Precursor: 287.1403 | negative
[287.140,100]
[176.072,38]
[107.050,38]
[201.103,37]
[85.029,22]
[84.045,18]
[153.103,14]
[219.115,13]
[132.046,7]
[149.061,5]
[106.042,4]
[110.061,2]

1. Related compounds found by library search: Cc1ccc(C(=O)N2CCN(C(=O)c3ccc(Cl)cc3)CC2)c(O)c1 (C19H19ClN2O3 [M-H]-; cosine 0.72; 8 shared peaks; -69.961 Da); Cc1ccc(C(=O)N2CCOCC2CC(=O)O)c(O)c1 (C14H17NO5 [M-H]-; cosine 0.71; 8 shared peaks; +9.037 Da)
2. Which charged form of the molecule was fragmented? [M-H]-
3. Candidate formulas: C16H20N2O3 (+0.6 ppm), C10H21N6O2P (+4.2 ppm), C10H22F2N2O5 (-7.3 ppm), C14H19F3N2O (+9.1 ppm); 21 CHNOPSFCl formulas within 10 ppm
4. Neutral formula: C16H20N2O3
5. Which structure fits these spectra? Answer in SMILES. Cc1ccc(O)c(C(=O)N2CCN(C(=O)C3CC3)CC2)c1
6. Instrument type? Bruker timsTOF Pro 2
7. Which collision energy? 20/40/60 eV combined
8. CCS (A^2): 174.6
